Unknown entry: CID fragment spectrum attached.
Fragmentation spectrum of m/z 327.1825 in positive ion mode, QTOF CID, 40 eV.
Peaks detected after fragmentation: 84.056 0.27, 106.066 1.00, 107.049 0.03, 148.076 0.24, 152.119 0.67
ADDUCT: [M+H]+
FORMULA: C18H22N4O2
SMILES: CC(=O)Nc1ccc(CC(=O)Nc2cc(C3CCCC3)[nH]n2)cc1
